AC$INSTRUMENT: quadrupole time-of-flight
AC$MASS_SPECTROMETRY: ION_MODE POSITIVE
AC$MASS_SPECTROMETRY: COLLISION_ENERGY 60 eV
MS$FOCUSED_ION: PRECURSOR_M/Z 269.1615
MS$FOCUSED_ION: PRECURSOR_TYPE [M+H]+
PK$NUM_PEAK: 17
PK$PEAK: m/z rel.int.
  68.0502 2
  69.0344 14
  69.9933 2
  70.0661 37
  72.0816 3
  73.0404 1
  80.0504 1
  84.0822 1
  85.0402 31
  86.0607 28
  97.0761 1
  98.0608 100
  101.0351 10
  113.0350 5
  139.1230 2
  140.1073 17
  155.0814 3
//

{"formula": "C12H20N4O3", "smiles": "CC(CNC(=O)C1CNC(=O)N1)CN1CCCC1=O", "name": "N-[2-methyl-3-(2-oxopyrrolidin-1-yl)propyl]-2-oxoimidazolidine-4-carboxamide"}
